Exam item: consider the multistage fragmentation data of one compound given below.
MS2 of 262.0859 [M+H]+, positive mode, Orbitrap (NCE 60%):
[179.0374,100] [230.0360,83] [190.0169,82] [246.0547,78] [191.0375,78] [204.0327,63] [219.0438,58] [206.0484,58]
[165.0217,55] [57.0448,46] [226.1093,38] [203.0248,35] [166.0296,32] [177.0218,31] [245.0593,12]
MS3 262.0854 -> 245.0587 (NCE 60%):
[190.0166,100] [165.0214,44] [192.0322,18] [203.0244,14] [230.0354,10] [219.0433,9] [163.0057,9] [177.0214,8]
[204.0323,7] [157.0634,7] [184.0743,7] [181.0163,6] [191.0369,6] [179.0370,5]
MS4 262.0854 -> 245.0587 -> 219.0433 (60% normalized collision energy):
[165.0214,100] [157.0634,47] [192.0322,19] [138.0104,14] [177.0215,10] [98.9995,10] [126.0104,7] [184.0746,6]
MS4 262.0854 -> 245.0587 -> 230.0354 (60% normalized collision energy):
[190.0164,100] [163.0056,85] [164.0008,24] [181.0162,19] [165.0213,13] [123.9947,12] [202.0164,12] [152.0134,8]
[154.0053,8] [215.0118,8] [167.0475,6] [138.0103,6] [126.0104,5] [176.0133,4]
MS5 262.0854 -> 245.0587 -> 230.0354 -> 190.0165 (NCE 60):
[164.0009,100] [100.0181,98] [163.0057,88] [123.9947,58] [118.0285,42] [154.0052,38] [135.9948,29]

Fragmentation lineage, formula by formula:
C12H13ClN5+ -(H3N)-> C12H10ClN4+ -(C2H2)-> C10H8ClN4+
C12H13ClN5+ -(H3N)-> C12H10ClN4+ -(CH3)-> C11H7ClN4+ -(C2H2N)-> C9H5ClN3+
Elemental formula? C12H12ClN5. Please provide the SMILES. Cn1ncc(-c2nc3cc(Cl)ccc3n2C)c1N.
